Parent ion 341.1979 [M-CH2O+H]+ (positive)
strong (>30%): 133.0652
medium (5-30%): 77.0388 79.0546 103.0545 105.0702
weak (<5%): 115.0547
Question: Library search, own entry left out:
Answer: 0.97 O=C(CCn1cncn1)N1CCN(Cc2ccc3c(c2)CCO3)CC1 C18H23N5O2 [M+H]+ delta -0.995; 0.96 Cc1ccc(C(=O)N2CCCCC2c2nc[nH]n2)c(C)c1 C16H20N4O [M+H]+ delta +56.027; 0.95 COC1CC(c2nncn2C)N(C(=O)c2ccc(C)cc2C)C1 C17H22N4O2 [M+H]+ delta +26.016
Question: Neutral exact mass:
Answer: 370.2005
Question: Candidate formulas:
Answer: C20H26N4O3 (+1.9 ppm), C18H31N2O4P (-2.6 ppm), C20H34O2S2 (+3.1 ppm), C16H32ClFN2O4 (-6.1 ppm); 57 CHNOPSFCl formulas within 10 ppm
Question: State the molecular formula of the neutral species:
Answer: C20H26N4O3
Question: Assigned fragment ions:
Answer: 133.0652 C9H9O+; 105.0702 C8H9+; 103.0545 C8H7+; 79.0546 C6H7+; 77.0388 C6H5+
Question: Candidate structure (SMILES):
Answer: CN1C(=O)COC(C(=O)N2CC3C4C=CC(CC4)C3C2)C1c1cnn(C)c1
Question: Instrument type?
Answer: Bruker timsTOF Pro 2
Question: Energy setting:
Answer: 60 eV
Question: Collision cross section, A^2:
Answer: 181.0
